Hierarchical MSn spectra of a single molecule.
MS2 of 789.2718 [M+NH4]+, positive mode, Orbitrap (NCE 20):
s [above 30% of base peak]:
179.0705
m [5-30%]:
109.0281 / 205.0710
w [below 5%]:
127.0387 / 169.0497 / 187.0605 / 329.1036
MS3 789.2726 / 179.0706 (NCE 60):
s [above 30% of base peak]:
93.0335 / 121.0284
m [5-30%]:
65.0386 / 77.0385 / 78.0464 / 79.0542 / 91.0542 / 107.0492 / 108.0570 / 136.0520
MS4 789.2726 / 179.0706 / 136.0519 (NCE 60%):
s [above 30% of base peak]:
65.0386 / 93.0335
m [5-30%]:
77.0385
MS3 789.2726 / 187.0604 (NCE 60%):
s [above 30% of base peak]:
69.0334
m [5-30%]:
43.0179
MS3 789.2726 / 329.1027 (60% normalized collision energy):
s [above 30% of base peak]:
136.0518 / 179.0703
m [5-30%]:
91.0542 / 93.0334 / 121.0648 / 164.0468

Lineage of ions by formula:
C37H45N2O17+, minus C27H34N2O14 gives C10H11O3+, minus C2H3O gives C8H8O2+
C37H45N2O17+, minus C29H34N2O12 gives C8H11O5+
C37H45N2O17+, minus C19H28N2O11 gives C18H17O6+
Q: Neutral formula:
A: C37H41NO17
Q: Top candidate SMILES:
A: COc1cc(C)c(C(=O)Oc2cc(C)c(C(=O)Oc3cc(C)c(C(=O)NC(C)C(=O)O)c(O)c3)c(OC3OC(CO)C(O)C(O)C3OC(C)=O)c2)c(OC)c1
Q: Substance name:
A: Amidepsine H
